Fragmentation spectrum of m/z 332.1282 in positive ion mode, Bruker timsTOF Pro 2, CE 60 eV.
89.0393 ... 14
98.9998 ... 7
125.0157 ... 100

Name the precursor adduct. [M+H]+
Possible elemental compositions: C15H23Cl2N3O (-2.7 ppm), C16H18ClN5O (+2.8 ppm), C12H24F2NO3PS (+8.1 ppm); 61 CHNOPSFCl formulas within 10 ppm
Predicted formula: C16H18ClN5O
Peak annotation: 125.0157 C7H6Cl+; 89.0393 C7H5+
What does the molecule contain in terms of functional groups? amide, tertiary amine, benzene ring, piperazine, aryl chloride
Canonical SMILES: NC(=O)c1cncc(N2CCN(Cc3ccc(Cl)cc3)CC2)n1
